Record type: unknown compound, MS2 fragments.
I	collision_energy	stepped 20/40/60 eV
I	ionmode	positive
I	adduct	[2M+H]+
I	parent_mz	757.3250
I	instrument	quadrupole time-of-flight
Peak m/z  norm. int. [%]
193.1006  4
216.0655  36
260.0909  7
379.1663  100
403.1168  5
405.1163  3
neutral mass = 378.1580
formula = C22H22N2O4
smiles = O=C(c1ccc(CN2C(=O)CCC2=O)cc1)N1CCOC(c2ccccc2)C1
